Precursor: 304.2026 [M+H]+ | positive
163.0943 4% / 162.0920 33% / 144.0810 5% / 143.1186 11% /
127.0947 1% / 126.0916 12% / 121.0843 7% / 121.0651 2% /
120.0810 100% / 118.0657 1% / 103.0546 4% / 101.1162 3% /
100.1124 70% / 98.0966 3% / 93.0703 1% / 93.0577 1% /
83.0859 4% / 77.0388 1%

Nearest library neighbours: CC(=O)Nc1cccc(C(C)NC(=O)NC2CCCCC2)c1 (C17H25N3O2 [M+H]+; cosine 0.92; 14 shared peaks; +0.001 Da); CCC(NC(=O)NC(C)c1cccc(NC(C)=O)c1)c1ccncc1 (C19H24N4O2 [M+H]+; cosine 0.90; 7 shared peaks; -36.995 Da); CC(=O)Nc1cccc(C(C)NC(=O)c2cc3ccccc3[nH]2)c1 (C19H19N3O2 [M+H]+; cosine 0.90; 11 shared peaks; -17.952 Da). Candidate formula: C17H25N3O2. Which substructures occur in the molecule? amide; urea; benzene ring. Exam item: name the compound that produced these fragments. N-[1-(3-acetamidophenyl)ethyl]azepane-1-carboxamide. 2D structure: CC(NC(=O)N1CCCCCC1)c1cccc(NC(C)=O)c1. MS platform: Bruker timsTOF Pro 2. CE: 40 eV. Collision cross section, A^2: 169.7.
